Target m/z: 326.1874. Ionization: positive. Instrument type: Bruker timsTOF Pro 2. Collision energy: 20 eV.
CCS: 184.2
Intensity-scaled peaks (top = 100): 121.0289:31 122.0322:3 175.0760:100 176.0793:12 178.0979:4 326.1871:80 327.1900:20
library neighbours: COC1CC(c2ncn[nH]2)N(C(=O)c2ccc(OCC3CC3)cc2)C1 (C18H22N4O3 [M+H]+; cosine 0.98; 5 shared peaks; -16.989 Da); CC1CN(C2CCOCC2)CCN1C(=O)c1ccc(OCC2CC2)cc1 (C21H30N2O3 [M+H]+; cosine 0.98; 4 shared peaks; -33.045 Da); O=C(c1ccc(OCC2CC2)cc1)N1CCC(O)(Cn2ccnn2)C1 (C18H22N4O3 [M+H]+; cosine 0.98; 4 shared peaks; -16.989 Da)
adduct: [M+H]+
formula: C19H23N3O2
fragments: 178.0979 C9H12N3O+, 175.0760 C11H11O2+, 121.0289 C7H5O2+
groups: amide, benzene ring, piperidine, pyrazole
smiles: c1cc(OCC2CC2)ccc1C(=O)N1CCCC(c2ccn[nH]2)C1
